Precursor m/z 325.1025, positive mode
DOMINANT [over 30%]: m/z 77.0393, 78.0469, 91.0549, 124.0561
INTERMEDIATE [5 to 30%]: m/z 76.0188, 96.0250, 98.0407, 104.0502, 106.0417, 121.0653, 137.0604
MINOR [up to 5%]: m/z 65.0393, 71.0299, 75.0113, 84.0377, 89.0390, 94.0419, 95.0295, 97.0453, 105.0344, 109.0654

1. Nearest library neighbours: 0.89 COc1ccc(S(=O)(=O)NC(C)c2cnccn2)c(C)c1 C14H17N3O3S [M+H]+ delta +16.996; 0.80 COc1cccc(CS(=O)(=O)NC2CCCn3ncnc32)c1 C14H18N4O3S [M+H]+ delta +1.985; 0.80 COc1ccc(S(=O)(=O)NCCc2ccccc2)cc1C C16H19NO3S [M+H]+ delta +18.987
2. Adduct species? [M+H]+
3. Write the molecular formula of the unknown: C15H17FN2O3S
4. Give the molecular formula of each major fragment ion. 124.0561 C7H7FN+; 121.0653 C8H9O+; 98.0407 C5H5FN+; 96.0250 C5H3FN+; 78.0469 C6H6+
5. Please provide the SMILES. COc1ccc(S(=O)(=O)NC(C)c2ncccc2F)c(C)c1
6. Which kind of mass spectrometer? Bruker timsTOF Pro 2
7. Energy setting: 60 eV
